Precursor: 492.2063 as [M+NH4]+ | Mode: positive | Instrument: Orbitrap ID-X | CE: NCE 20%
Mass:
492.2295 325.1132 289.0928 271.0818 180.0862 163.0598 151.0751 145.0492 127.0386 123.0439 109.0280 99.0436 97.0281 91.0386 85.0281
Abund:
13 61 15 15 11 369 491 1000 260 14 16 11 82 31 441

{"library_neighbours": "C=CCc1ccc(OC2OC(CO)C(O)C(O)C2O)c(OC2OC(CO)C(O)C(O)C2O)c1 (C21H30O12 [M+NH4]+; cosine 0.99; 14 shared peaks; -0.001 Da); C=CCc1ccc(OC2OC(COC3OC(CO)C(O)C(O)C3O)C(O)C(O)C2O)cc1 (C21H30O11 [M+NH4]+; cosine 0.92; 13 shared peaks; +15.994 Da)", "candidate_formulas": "C21H30O12 (-2.6 ppm), C17H33Cl2FN6O2S (-4.6 ppm), C23H28Cl2N6O (+4.9 ppm); 145 CHNOPSFCl formulas within 5 ppm", "formula": "C21H30O12", "smiles": "C=CCc1ccc(OC2OC(COC3OC(CO)C(O)C(O)C3O)C(O)C(O)C2O)c(O)c1", "name": "beta-D-Glucopyranoside, 2-hydroxy-4-(2-propen-1-yl)phenyl 6-O-beta-D-glucopyranosyl-"}
